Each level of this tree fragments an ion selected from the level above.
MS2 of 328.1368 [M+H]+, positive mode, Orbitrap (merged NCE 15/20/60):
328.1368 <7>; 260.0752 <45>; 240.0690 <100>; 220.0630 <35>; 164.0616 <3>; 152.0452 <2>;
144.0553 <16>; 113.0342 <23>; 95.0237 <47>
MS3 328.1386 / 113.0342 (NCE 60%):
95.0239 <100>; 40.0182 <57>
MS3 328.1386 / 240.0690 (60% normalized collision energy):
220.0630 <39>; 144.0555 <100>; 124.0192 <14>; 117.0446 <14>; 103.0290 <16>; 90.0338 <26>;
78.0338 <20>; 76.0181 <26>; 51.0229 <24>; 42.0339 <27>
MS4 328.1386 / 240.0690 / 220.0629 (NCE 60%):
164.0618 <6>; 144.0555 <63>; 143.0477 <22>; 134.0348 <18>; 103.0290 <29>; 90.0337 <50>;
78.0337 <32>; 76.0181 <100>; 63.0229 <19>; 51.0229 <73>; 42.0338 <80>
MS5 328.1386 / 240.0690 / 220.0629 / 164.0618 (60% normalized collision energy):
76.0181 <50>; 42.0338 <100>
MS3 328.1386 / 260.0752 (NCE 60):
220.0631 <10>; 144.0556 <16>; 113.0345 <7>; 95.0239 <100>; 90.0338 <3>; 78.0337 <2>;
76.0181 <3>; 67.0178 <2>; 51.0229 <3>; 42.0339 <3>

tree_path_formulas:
C14H17F3N5O+, minus C5H9F gives C9H8F2N5O+, minus FH gives C9H7FN5O+, minus CN2O gives C8H7FN3+
C14H17F3N5O+, minus C5H8 gives C9H9F3N5O+
{"formula": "C14H16F3N5O", "smiles": "Cn1cc(NC(=O)c2ccnn2C2CCCC2)c(C(F)(F)F)n1"}
